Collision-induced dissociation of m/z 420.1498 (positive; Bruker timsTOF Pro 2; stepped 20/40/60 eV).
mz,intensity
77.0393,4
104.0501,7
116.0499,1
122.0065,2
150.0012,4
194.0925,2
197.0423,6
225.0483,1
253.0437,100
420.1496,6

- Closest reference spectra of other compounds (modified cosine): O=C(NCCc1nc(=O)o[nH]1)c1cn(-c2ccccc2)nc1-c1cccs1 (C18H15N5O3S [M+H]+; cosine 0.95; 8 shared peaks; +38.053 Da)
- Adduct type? [M+H]+
- Molecular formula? C22H21N5O2S
- Precursor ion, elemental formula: C22H22N5O2S+
- Product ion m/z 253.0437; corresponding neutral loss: C8H13N3O
- Structure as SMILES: c1(C(=O)N2CCCC(c3nc(C)no3)C2)cn(-c2ccccc2)nc1-c1cccs1
